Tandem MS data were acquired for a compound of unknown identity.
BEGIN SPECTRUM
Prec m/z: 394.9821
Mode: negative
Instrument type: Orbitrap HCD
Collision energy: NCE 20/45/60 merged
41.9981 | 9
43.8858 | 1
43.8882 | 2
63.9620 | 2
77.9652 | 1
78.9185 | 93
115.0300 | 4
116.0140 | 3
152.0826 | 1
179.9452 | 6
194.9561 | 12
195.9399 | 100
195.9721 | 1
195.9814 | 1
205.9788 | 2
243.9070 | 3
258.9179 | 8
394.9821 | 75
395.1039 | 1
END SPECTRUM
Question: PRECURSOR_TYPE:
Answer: [M-H]-
Question: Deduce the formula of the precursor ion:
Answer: C14H12BrN4O3S-
Question: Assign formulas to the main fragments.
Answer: 258.9179 C7H4BrN2O2S-; 243.9070 C7H3BrNO2S-; 179.9452 C7H3BrN-; 78.9185 Br-; 41.9981 CNO-
Question: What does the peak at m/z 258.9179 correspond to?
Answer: C7H4BrN2O2S-
Question: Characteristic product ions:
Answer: 78.9185 = bromide; 41.9981 = cyanate
Question: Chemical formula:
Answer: C14H13BrN4O3S
Question: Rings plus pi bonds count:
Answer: 10
Question: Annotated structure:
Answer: Cc1c(CC(=O)NS(=O)(=O)c2cc(Br)cc(C#N)c2)cnn1C
